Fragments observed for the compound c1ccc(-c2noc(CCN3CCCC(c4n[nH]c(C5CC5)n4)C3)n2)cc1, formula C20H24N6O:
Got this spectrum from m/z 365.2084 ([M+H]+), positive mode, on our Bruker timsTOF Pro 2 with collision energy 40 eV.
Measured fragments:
<x>136.0874 162.1031 205.1454 207.1576</x>
<abundance>60 143 999 35</abundance>
Ion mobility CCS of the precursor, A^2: 183.3
